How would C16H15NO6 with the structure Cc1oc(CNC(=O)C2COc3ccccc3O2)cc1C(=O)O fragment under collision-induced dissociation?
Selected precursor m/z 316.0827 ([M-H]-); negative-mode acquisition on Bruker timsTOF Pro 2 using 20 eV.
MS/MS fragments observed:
m/z | Intensität | Zuordnung
:--- | :--- | :---
83.051 | 104 | C5H7O-
93.035 | 141 | C6H5O-
107.039 | 42 | C6H5NO-
108.046 | 177 | C6H6NO-
109.030 | 58 | C6H5O2-
110.062 | 493 | C6H8NO-
118.030 | 83 | C7H4NO-
134.025 | 92 | C7H4NO2-
137.025 | 211 | C7H5O3-
138.032 | 79 | C7H6O3-
150.056 | 137 | C8H8NO2-
178.051 | 999 | C9H8NO3-
202.087 | 321 | 
246.078 | 115 | C13H12NO4-
254.082 | 90 | C15H12NO3-
316.083 | 294 | C16H14NO6-
